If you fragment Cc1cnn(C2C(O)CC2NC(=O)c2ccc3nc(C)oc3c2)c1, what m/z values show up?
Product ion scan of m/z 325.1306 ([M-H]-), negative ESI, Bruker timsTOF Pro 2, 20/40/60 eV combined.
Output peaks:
81.046 | 14 = C4H5N2-; 132.045 | 17 = C8H6NO-; 149.071 | 9 = C8H9N2O-; 175.050 | 59 = C9H7N2O2-; 186.044 | 23 = C10H6N2O2-; 201.067 | 23 = C11H9N2O2-; 307.120 | 100 = C17H15N4O2-; 325.131 | 17 = C17H17N4O3-
CCS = 181.3
